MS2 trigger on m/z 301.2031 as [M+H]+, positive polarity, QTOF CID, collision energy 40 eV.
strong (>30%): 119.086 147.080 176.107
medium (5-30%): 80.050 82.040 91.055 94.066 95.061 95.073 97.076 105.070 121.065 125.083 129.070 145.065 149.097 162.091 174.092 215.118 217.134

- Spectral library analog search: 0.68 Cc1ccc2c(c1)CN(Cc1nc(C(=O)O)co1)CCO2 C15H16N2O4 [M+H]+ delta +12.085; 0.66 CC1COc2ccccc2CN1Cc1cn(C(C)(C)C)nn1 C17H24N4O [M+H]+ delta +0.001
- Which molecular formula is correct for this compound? C17H24N4O
- Which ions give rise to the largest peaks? 176.107 C11H14NO+; 147.080 C10H11O+; 125.083 C5H9N4+; 121.065 C8H9O+; 119.086 C9H11+
- Annotated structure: Cc1ccc2c(c1)CN(Cc1cn(C(C)(C)C)nn1)CCO2
- Name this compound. 4-[(1-tert-butyl-1H-1,2,3-triazol-4-yl)methyl]-7-methyl-2,3,4,5-tetrahydro-1,4-benzoxazepine
